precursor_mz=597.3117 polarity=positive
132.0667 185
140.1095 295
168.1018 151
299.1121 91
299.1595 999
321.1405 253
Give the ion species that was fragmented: [2M+H]+
Monoisotopic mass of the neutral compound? 298.1529
Formula: C14H22N2O5
Which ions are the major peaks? 299.1595 C14H23N2O5+, 168.1018 C9H14NO2+, 132.0667 C5H10NO3+
Best-matching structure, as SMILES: CC(=O)NC(C(=O)N1CCOC(C(=O)O)C1)C1CCCC1
Instrument: Bruker timsTOF Pro 2
Collision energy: 20/40 eV combined
